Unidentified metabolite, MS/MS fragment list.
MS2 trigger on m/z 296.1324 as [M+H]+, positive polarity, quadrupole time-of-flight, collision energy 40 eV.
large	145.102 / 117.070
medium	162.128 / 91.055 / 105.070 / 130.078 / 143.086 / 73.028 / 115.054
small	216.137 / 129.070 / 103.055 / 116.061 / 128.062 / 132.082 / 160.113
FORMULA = C15H21NO3S
SMILES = CCC1c2ccccc2CCN1C(=O)CCS(C)(=O)=O
